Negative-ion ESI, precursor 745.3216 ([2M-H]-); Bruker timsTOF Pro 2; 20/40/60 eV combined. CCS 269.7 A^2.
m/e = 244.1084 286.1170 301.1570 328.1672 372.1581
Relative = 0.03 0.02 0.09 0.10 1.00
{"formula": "C19H23N3O5", "fragments": "372.1581 C19H22N3O5-; 328.1672 C18H22N3O3-; 244.1084 C13H14N3O2-", "groups": "carboxylic acid; amide; benzene ring; pyrazole", "smiles": "OC(=O)C(C)(C)n1cc(NC(=O)c2ccc(OC3CCOCC3)cc2)cn1"}
